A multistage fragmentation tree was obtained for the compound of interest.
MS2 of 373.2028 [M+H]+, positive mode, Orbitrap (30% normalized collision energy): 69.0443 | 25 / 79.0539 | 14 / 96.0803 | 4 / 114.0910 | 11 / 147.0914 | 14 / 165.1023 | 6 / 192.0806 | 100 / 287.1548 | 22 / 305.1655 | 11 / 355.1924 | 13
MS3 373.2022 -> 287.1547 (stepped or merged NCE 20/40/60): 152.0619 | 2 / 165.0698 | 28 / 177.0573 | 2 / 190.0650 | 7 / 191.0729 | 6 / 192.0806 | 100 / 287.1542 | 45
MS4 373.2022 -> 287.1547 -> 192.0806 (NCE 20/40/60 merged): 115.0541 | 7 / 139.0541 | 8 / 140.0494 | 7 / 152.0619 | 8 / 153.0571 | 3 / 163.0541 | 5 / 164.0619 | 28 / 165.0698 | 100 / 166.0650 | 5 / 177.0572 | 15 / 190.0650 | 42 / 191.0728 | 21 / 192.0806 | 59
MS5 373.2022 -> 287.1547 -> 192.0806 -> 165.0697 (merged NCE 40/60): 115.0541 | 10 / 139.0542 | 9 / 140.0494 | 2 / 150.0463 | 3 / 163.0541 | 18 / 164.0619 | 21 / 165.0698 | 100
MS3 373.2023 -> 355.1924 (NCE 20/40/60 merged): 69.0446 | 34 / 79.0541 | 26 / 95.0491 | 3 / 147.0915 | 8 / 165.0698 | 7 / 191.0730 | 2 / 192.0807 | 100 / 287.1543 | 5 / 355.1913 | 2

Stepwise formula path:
C23H25N4O+ -(C3H6N2O)-> C20H19N2+ -(C6H9N)-> C14H10N+ -(CHN)-> C13H9+
C23H25N4O+ -(H2O)-> C23H23N4+
1. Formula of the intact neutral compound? C23H24N4O
2. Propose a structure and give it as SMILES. N#Cc1ccccc1-c1ccc(CNC2CC(Cn3cccn3)CC2O)cc1
